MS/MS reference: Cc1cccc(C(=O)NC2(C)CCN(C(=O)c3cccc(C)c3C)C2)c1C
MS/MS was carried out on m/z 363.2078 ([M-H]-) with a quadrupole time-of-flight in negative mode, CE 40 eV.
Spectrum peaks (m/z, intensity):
96.0452;3(C5H6NO-) 105.0712;22(C8H9-) 130.0667;3(C9H8N-) 148.0770;81(C9H10NO-) 158.0616;3(C10H8NO-) 162.0937;9(C10H12NO-) 172.0756;3(C11H10NO-) 202.1244;44(C13H16NO-) 214.1232;7(C14H16NO-) 231.1509;4(C14H19N2O-) 335.1766;42(C21H23N2O2-) 363.2072;100(C23H27N2O2-)
CCS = 195.6
